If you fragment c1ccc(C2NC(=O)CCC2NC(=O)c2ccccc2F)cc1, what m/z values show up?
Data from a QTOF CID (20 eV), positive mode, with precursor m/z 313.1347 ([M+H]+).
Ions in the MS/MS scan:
s, > 30 %: [123.024, 174.092, 173.108]
m, 5–30 %: [313.135, 175.088, 296.109]
w, ≤ 5 %: [140.051, 129.070, 268.114, 157.065, 278.093]
Ion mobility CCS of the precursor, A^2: 174.6
